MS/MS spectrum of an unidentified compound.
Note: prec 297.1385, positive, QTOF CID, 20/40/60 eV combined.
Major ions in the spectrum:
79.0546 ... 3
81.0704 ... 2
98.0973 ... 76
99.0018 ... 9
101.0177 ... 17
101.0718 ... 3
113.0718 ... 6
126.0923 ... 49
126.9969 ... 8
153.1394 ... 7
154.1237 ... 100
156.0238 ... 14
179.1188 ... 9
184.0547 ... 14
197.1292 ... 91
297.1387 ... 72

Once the [M+H]+ adduct is accounted for, M = 297.1385 - 1.0073 = 296.1312 Da.
For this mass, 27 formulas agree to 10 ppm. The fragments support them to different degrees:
C13H20N4O2S +1.8 ppm, 100%
C10H21FN4O3S -2.1 ppm, 89%
C11H22FN2O4P +3.7 ppm, 94%
C11H25N2O3PS -3.8 ppm, 89%
C10H18F2N4O4 +5.4 ppm, 89%
The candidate C13H20N4O2S wins on explained fragment intensity; error +1.8 ppm, RDBE 6.
Which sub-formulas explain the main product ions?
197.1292 C10H17N2O2+, loss of C3H4N2S
184.0547 C7H10N3OS+, loss of C6H11NO
179.1188 C10H15N2O+, loss of C3H6N2OS
156.0238 C5H6N3OS+, loss of C8H15NO
154.1237 C9H16NO+, loss of C4H5N3OS
126.0923 C7H12NO+, loss of C6H9N3OS
101.0177 C3H5N2S+, loss of C10H16N2O2
99.0018 C3H3N2S+, loss of C10H18N2O2
98.0973 C6H12N+, loss of C7H9N3O2S
Annotation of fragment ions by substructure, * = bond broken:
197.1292 *C(=O)NCCCN1CCCCCC1=O
184.0547 *CCCNC(=O)c1nnc(C)s1
156.0238 *CNC(=O)c1nnc(C)s1
154.1237 *CCCN1CCCCCC1=O
The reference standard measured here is 5-methyl-N-[3-(2-oxoazepan-1-yl)propyl]-1,3,4-thiadiazole-2-carboxamide, C13H20N4O2S, C(CCN1CCCCCC1=O)NC(=O)c1nnc(C)s1.
